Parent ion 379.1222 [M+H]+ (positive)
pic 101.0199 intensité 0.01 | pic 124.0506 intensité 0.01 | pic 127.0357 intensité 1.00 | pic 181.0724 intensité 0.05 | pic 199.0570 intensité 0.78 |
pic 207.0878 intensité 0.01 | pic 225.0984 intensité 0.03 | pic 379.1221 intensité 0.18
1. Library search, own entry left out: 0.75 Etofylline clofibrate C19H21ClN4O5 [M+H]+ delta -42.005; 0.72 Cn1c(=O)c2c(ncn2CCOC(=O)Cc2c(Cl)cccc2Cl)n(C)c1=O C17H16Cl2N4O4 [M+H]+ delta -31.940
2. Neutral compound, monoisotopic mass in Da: 378.1140
3. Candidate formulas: C9H18ClF3N8O3 (+1.8 ppm), C17H16F2N4O4 (+2.5 ppm), C13H21F3O9 (+3.1 ppm), C10H24Cl2N6O5 (-9.5 ppm); 141 CHNOPSFCl formulas within 10 ppm
4. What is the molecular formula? C17H16F2N4O4
5. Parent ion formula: C17H17F2N4O4+
6. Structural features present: ester; benzene ring; imidazole; pyrimidine; aryl fluoride
7. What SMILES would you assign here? Cn1c(=O)c2c(ncn2CCOC(=O)Cc2cccc(F)c2F)n(C)c1=O
8. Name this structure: 2-(1,3-dimethyl-2,6-dioxo-2,3,6,7-tetrahydro-1H-purin-7-yl)ethyl 2-(2,3-difluorophenyl)acetate
9. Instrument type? Bruker timsTOF Pro 2
10. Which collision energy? 20/40/60 eV combined
11. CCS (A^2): 175.2
